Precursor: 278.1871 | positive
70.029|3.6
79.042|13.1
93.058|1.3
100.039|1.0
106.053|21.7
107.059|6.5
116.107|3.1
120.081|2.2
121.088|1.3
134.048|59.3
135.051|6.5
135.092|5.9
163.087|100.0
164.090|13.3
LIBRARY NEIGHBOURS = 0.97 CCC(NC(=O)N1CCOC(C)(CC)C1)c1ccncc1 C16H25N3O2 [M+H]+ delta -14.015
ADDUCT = [M+H]+
CANDIDATE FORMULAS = C8H23N9S (+0.4 ppm), C12H24FN3O3 (-1.2 ppm), C15H23N3O2 (+2.9 ppm), C10H24ClN7 (+6.0 ppm); 8 CHNOPSFCl formulas within 10 ppm
FORMULA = C15H23N3O2
FRAGMENTS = 163.087 C9H11N2O+, 134.048 C7H6N2O+, 106.053 C6H6N2+
RDBE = 6
GROUPS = urea; pyridine; morpholine
SMILES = c1cc(C(CC)NC(=O)N2CCOCC2CC)ccn1
INSTRUMENT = Bruker timsTOF Pro 2
COLLISION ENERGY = 40 eV
CCS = 171.5
